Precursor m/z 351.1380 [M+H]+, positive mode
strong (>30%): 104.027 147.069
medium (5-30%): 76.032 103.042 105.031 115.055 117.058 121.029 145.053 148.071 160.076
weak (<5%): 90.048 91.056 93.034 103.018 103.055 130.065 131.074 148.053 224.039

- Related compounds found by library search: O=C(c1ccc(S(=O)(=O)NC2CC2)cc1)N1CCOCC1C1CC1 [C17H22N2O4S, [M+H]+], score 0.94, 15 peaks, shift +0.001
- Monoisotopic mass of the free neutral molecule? 350.1300
- Predicted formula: C17H22N2O4S
- Rings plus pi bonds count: 8
- Enter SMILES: O=C(c1ccc(S(=O)(=O)NC2CC2)cc1)N1CCOCC12CCC2
- MS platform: Bruker timsTOF Pro 2
- Energy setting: 60 eV
- Collision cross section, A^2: 186.9
